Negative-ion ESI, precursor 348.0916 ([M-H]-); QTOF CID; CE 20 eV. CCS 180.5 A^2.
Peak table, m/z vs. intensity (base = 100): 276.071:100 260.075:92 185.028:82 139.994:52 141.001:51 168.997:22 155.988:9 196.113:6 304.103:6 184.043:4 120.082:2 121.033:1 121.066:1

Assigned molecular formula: C17H19NO5S
Compound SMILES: CCOc1ccc(S(=O)(=O)N(C)c2ccc(C)cc2)cc1C(=O)O
